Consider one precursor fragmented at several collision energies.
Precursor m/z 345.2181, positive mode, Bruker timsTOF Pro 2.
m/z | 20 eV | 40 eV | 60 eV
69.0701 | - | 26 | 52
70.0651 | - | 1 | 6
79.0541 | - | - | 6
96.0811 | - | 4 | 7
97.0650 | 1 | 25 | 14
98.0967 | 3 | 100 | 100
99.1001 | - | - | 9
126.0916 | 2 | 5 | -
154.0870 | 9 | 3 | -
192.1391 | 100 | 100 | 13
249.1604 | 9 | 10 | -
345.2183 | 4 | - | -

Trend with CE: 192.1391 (C12H18NO+) dominant early, 98.0967 (C6H12N+) dominant late.
1. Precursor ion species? [M+H]+
2. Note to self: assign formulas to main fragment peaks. 192.1391 C12H18NO+; 98.0967 C6H12N+; 97.0650 C6H9O+; 69.0701 C5H9+
3. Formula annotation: C20H28N2O3
4. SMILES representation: O=C(NCC(=O)N1CCC(COc2ccccc2)CC1)C1CCCC1
